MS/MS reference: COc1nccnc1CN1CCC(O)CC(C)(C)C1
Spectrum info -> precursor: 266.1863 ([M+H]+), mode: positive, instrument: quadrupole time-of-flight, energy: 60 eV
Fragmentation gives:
93.045 <100>, 95.061 <22>, 96.081 <2>, 110.098 <5>, 123.056 <9>, 138.129 <5>, 156.139 <2>
Collision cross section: 159.2
